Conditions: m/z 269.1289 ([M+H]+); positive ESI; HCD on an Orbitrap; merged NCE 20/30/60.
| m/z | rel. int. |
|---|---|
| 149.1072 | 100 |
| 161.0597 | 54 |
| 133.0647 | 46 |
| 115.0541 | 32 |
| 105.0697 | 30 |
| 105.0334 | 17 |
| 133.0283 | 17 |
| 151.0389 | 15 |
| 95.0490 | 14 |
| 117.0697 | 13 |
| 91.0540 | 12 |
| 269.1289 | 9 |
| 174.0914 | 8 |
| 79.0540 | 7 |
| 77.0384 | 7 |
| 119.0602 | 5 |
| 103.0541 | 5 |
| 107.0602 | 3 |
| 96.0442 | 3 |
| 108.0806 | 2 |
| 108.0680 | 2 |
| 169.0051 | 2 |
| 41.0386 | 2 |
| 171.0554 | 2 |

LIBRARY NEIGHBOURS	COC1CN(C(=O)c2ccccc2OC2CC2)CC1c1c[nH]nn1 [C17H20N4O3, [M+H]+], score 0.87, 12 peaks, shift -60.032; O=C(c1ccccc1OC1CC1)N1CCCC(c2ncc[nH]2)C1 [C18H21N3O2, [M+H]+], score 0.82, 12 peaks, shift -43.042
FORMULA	C16H16N2O2
SMILES	CN(C(=O)c1ccccc1OC1CC1)c1ccccn1
